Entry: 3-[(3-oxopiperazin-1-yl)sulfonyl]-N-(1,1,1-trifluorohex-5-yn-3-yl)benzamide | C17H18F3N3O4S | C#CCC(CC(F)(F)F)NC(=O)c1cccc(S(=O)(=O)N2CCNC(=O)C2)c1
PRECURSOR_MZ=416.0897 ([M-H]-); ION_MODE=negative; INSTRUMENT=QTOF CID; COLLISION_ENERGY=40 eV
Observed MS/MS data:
318.042	30	C13H11F3NO3S-
258.004	17	C10H6F2NO3S-
254.079	27
252.077	5
214.066	4
214.049	25	C10H7F3NO-
194.061	19
194.042	23	C10H6F2NO-
184.007	100	C7H6NO3S-
170.061	17
167.032	10
165.997	16	C7H4NO2S-
163.018	7	C4H7N2O3S-
143.050	5
141.001	11	C6H5O2S-
120.046	49	C7H6NO-
102.034	5	C7H4N-
Collision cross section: 184.7
